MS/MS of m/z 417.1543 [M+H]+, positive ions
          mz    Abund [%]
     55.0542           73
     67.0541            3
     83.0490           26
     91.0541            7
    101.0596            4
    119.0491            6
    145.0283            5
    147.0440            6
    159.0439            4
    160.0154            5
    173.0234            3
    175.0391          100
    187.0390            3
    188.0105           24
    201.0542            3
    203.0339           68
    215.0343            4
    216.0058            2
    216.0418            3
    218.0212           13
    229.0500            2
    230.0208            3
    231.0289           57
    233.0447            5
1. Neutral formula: C22H24O8
2. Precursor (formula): C22H25O8+
3. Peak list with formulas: 203.0339 C11H7O4+; 175.0391 C10H7O3+; 55.0542 C4H7+
4. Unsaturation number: 11
5. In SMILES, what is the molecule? CC=C(C)C(=O)OC(COc1c2occc2c(OC)c2ccc(=O)oc12)C(C)(C)O
6. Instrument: Orbitrap ID-X
7. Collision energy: NCE 60%
